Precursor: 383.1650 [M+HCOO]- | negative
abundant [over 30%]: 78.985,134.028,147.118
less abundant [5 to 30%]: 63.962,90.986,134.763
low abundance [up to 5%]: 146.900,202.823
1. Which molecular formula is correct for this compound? C17H26N2O3S
2. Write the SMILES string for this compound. CC(C)(C)c1ccc(CCNC(=O)N2CCS(=O)(=O)CC2)cc1
3. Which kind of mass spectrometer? Bruker timsTOF Pro 2
4. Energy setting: 60 eV
5. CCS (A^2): 189.4
